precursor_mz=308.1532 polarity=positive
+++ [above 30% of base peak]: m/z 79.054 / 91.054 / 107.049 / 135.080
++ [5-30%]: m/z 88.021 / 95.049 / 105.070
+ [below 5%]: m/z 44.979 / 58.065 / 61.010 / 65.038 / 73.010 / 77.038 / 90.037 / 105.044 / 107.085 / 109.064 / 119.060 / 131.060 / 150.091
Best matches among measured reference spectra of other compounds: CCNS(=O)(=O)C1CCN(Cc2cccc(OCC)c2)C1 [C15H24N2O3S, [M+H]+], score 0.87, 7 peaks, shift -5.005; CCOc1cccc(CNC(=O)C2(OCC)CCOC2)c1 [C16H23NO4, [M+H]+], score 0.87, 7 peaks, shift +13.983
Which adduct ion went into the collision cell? [M+H]+
Neutral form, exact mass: 307.1467
Molecular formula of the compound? C14H21N5OS
Structure, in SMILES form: C(NCCCSc1nnnn1C)c1cccc(OCC)c1
MS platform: Orbitrap ID-X
Collision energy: NCE 60%
